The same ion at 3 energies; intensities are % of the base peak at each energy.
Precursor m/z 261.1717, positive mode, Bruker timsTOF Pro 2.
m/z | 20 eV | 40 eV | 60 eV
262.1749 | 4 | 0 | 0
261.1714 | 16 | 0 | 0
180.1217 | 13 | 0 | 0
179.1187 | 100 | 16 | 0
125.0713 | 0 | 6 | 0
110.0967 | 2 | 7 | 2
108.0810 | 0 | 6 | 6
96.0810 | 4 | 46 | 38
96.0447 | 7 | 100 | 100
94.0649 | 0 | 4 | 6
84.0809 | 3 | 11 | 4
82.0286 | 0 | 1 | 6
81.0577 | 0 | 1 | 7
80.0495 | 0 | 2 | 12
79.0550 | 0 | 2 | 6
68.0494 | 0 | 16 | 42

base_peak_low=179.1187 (C10H15N2O+); base_peak_high=96.0447 (C5H6NO+)
{"adduct": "[M+H]+", "fragments": "179.1187 C10H15N2O+; 96.0810 C6H10N+; 96.0447 C5H6NO+; 84.0809 C5H10N+; 80.0495 C5H6N+; 68.0494 C4H6N+", "formula": "C14H20N4O", "smiles": "Cc1cnn(CC2CCCN2Cc2cc(C)no2)c1"}
